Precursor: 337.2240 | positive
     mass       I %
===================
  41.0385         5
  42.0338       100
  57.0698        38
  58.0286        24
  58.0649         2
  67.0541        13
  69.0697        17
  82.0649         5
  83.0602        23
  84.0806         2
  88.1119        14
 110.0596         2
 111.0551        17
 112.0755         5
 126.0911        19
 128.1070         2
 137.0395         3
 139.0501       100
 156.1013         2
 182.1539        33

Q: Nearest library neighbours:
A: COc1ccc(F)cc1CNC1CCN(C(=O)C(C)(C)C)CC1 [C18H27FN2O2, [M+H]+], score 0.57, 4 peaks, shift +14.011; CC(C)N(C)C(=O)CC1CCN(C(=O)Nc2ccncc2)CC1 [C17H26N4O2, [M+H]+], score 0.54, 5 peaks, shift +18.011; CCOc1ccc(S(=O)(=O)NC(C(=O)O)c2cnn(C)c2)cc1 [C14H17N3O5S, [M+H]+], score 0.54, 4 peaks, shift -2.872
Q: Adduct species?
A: [M+H]+
Q: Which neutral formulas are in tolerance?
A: C10H28N10OS (-0.3 ppm), C14H29FN4O4 (-1.7 ppm), C17H28N4O3 (+1.7 ppm), C15H33N2O4P (-3.2 ppm); 9 CHNOPSFCl formulas within 5 ppm
Q: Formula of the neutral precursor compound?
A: C17H28N4O3
Q: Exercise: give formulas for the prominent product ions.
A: 182.1539 C11H20NO+; 139.0501 C6H7N2O2+; 58.0286 C2H4NO+; 57.0698 C4H9+; 42.0338 C2H4N+
Q: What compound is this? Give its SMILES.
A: CCCCN(C)C(=O)C1CCN(C(=O)c2cn(C)c(=O)n2C)CC1
Q: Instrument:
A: Orbitrap ID-X
Q: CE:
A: NCE 60
